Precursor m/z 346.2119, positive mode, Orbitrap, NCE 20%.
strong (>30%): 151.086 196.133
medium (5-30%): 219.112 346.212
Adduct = [M+H]+
Neutral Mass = 345.2052
Formula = C19H27N3O3
Precursor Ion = C19H28N3O3+
Fragments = 219.112 C12H15N2O2+, 196.133 C11H18NO2+, 151.086 C8H11N2O+
Groups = amide, pyridine
Smiles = Cc1cnc2c(c1)N(C(=O)CC(C)NC(=O)C1CCCCC1)CCO2
